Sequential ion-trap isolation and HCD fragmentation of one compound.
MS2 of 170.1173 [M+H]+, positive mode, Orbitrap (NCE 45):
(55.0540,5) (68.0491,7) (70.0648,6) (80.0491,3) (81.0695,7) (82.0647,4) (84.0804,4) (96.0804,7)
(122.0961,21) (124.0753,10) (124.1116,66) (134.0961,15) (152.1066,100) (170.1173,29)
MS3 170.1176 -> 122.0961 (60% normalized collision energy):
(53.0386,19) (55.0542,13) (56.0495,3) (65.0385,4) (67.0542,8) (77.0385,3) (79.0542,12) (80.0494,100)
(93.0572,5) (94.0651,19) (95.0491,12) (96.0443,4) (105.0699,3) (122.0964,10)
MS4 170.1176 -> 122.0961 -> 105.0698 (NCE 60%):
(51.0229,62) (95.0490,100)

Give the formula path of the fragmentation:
C9H16NO2+ -(CH4O2)-> C8H12N+ -(H3N)-> C8H9+
- Proposed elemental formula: C9H15NO2
- Structural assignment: O=C(O)C1CC2CCCCN2C1
